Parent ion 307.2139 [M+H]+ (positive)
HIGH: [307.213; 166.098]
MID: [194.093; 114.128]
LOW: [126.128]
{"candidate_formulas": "C9H26N10S (+1.2 ppm), C16H26N4O2 (+3.4 ppm), C13H30N4O2S (-7.6 ppm); 12 CHNOPSFCl formulas within 10 ppm", "formula": "C16H26N4O2", "rdbe": "6", "smiles": "CC(C)CN(C(=O)Cn1nc2n(c1=O)CCCCC2)C1CC1", "instrument": "Bruker timsTOF Pro 2", "collision_energy": "20 eV", "ccs": "174.9"}
